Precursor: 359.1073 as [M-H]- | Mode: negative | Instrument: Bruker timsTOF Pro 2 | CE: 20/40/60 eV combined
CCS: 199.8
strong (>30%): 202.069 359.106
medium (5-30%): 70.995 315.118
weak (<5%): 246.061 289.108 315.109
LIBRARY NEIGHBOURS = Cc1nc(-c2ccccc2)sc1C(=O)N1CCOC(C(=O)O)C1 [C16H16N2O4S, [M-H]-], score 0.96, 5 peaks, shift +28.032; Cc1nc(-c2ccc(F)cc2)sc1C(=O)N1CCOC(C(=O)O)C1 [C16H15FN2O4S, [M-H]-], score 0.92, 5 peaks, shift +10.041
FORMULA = C18H20N2O4S
PRECURSOR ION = C18H19N2O4S-
SMILES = C1C(C(=O)O)OCCN1C(=O)c1sc(-c2ccc(C)cc2C)nc1C
